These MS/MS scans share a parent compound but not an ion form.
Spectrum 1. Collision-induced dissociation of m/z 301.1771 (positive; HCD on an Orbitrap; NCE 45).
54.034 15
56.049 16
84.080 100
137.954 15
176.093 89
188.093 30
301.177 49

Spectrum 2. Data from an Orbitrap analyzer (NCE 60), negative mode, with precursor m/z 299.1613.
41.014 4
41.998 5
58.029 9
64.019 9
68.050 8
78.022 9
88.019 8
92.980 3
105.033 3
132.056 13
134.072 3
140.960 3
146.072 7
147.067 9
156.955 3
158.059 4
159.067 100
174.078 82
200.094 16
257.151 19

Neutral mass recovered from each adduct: 300.1698 from 301.1771 as [M+H]+; 300.1686 from 299.1613 as [M-H]-.
- So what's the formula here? C15H20N6O
- Label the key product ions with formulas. from the [M-H]- precursor, 257.151 C13H17N6-, 200.094 C10H10N5-, 174.078 C8H8N5-, 159.067 C8H7N4-, 64.019 C4H2N-
- Please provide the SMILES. CC(=O)N1CCC(Nc2ccc3nnc(C4CC4)n3n2)CC1
